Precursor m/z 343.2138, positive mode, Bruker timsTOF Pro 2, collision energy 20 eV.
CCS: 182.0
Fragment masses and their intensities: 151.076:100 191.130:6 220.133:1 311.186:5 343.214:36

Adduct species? [M+H]+
What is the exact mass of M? 342.2056
Candidate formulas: C17H31N2O3P (-2.1 ppm), C19H26N4O2 (+2.8 ppm), C13H28F2N4O4 (-3.9 ppm), C15H32ClFN2O3 (-5.9 ppm), C9H30N10S2 (-9.1 ppm); 33 CHNOPSFCl formulas within 10 ppm
Best-fit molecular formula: C19H26N4O2
Which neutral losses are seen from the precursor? CH4O (methanol) to 311.186
Exam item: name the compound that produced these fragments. 6-{1-[(3,4-dimethoxyphenyl)methyl]pyrrolidin-2-yl}-N,N-dimethylpyridazin-3-amine
Structure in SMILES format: COc1ccc(CN2CCCC2c2ccc(N(C)C)nn2)cc1OC
